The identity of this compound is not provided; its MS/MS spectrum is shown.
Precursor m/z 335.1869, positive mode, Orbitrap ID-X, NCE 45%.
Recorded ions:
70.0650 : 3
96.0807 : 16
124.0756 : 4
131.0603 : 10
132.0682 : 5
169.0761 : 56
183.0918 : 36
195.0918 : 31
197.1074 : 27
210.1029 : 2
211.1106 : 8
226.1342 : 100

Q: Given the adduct [M+H]+, what is the neutral mass? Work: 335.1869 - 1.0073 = 334.1796 Da.
Candidates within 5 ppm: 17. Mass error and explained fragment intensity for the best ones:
C20H22N4O +0.8 ppm, 100%
C10H20F2N10O +2.0 ppm, 97%
C17H23FN4O2 -2.6 ppm, 89%
C8H25F2N8O2P -3.0 ppm, 86%
C10H23FN10S -4.7 ppm, 95%
Most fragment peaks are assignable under C20H22N4O, so it is kept (+0.8 ppm, RDBE 12).
Interpreting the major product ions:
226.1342 C14H16N3+, loss of C6H7NO
197.1074 C13H13N2+, loss of C7H10N2O
195.0918 C13H11N2+, loss of C7H12N2O
183.0918 C12H11N2+, loss of C8H12N2O
169.0761 C11H9N2+, loss of C9H14N2O
132.0682 C8H8N2+, loss of C12H15N2O
131.0603 C8H7N2+, loss of C12H16N2O
124.0756 C7H10NO+, loss of C13H13N3
96.0807 C6H10N+, loss of C14H13N3O
Explained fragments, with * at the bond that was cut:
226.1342 *CN1CCC(c2ccc3cccnc3n2)CC1
197.1074 *CCC(CC*)c1ccc2cccnc2n1
195.0918 *CCC(CC*)c1ccc2cccnc2n1
131.0603 *c1ccc2cccnc2n1
The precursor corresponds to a C20H22N4O species with structure c1cnc2nc(C3CCN(Cc4cc(C5CC5)on4)CC3)ccc2c1.
